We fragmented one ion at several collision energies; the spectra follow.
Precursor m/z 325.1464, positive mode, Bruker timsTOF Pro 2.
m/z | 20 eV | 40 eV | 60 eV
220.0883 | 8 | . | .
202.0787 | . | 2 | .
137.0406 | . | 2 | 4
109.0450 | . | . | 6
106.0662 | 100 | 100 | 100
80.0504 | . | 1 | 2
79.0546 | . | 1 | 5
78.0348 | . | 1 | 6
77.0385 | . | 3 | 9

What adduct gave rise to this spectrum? [M+H]+. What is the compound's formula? C18H17FN4O. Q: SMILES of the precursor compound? Cc1ccc(C(=O)Nc2ccn(CCc3ccncc3)n2)cc1F.
